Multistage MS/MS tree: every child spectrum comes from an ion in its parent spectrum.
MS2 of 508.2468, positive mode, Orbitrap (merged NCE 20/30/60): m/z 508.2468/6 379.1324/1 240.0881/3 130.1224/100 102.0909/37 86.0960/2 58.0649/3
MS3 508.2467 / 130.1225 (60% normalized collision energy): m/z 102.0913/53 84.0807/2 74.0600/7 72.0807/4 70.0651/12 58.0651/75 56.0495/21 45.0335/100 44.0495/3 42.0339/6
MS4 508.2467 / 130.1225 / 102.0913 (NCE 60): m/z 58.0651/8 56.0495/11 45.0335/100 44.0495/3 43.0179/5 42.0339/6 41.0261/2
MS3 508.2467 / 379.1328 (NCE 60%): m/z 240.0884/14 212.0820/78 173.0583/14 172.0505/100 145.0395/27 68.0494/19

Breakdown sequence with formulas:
C26H31FN7O3+, minus C19H15FN6O2 gives C7H16NO+, minus C2H4 gives C5H12NO+
adduct	[M+H]+
formula	C26H30FN7O3
class	Organoheterocyclic compounds > Diazanaphthalenes > Benzodiazines
smiles	CCN(CCO)CCCOc1ccc2c(Nc3cc(CC(=O)Nc4cccc(F)c4)[nH]n3)ncnc2c1
name	barasertib-HQPA
